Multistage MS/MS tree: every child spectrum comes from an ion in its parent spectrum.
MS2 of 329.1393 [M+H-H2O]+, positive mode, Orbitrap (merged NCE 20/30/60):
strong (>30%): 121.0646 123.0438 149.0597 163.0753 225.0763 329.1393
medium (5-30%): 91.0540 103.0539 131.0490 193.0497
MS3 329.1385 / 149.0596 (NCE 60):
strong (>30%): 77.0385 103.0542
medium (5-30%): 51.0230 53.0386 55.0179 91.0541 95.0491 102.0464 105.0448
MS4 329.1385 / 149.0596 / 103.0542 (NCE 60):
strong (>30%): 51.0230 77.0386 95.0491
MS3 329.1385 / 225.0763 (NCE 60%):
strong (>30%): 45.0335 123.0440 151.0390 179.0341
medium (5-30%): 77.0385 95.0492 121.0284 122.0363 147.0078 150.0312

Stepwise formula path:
C19H21O5+, minus C10H12O3 gives C9H9O2+, minus CH2O2 gives C8H7+
formula: C19H22O6
class: Diarylheptanoids / Linear diarylheptanoids
smiles: O=C(CCc1ccc(O)c(O)c1)CCC(O)Cc1ccc(O)c(O)c1
